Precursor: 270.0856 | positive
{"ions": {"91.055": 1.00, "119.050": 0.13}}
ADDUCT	[M+H]+
FORMULA	C12H10F3N3O
SMILES	Cc1ccc(C(=O)Nc2cc(C(F)(F)F)n[nH]2)cc1
INSTRUMENT	Bruker timsTOF Pro 2
COLLISION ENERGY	60 eV
CCS	155.8
